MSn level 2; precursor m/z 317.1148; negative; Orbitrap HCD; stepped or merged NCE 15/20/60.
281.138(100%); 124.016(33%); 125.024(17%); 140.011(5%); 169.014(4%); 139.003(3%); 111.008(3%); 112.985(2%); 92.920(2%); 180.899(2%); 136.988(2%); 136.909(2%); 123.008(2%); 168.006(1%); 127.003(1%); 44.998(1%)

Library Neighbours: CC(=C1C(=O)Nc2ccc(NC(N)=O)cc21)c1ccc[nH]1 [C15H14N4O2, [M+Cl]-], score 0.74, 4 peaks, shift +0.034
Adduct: [M+Cl]-
Formula: C15H22O5
Fragments: 281.138 C15H21O5-; 125.024 C6H5O3-; 124.016 C6H4O3-
Rdbe: 5
Smiles: CCCCCCCCOC(=O)c1cc(O)c(O)c(O)c1
Name: Octyl gallate
